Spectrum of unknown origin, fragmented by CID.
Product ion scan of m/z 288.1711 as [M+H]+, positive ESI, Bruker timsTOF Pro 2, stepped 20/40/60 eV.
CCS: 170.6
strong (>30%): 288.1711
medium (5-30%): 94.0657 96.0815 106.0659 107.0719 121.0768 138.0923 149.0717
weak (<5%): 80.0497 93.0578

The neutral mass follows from [M+H]+ as 288.1711 - 1.0073 = 287.1638 Da.
We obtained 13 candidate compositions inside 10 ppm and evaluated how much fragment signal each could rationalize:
C16H21N3O2 +1.6 ppm, 78%
C13H22FN3O3 -2.4 ppm, 73%
C9H18FN9O +6.9 ppm, 78%
Rather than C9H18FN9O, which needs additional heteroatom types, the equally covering C16H21N3O2 is selected (+1.6 ppm, RDBE 8).
Subformula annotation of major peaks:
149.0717 C8H9N2O+, loss of C8H13NO
138.0923 C8H12NO+, loss of C8H10N2O
121.0768 C7H9N2+, loss of C9H13NO2
107.0719 C7H9N+, loss of C9H13N2O2
106.0659 C7H8N+, loss of C9H14N2O2
96.0815 C6H10N+, loss of C10H12N2O2
94.0657 C6H8N+, loss of C10H14N2O2
93.0578 C6H7N+, loss of C10H15N2O2
Each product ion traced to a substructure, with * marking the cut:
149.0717 *C(=O)NCc1ccncc1C
138.0923 *C(C)(C)c1c(C)noc1C
121.0768 *NCc1ccncc1C
107.0719 *Cc1ccncc1C
Output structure c1(C(C)(C)C(=O)NCc2ccncc2C)c(C)noc1C, formula C16H21N3O2.
